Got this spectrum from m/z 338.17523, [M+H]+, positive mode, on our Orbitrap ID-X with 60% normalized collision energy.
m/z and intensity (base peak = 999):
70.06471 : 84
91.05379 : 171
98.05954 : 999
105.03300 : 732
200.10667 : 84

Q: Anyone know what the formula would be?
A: C21H23NO3
Q: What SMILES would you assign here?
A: CN1C(CC(=O)c2ccccc2)CC(O)C1CC(=O)c1ccccc1
